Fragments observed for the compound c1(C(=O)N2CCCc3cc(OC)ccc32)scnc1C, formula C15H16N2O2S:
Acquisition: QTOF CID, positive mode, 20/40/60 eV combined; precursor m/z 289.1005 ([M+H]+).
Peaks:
m/z:
119.0731,126.0012,130.0658,131.0732,132.0454,147.0687,148.0760,162.0555,162.0920,164.1075,289.1021
RelativeIntensity:
0.03,0.07,0.09,0.06,0.03,0.08,0.05,0.06,0.25,0.03,1.00
annotation:
C8H9N+,C5H4NOS+,C9H8N+,C9H9N+,C8H6NO+,C9H9NO+,C9H10NO+,C9H8NO2+,C10H12NO+,C10H14NO+,C15H17N2O2S+
